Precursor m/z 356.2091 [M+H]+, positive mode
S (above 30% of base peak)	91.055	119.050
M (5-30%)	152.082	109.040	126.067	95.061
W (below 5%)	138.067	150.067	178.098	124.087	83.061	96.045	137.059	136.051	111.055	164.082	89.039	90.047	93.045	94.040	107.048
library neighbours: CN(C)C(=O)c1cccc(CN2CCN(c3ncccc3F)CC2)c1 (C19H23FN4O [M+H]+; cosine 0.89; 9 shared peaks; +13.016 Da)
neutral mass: 355.2008
candidate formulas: C16H26FN5O3 (-0.4 ppm), C19H25N5O2 (+2.8 ppm), C15H33NO6S (-2.9 ppm), C14H23F2N9 (-7.4 ppm), C16H26F5N3 (-8.1 ppm); 33 CHNOPSFCl formulas within 10 ppm
formula: C19H25N5O2
precursor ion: C19H26N5O2+
fragments: 152.082 C7H10N3O+; 150.067 C7H8N3O+; 138.067 C6H8N3O+; 126.067 C5H8N3O+; 119.050 C8H7O+; 109.040 C5H5N2O+; 95.061 C5H7N2+; 91.055 C7H7+
smiles: COc1ccnc(N2CCN(Cc3cccc(C(=O)N(C)C)c3)CC2)n1
name: 3-{[4-(4-methoxypyrimidin-2-yl)piperazin-1-yl]methyl}-N,N-dimethylbenzamide
instrument: Bruker timsTOF Pro 2
collision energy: 60 eV
ccs: 177.3
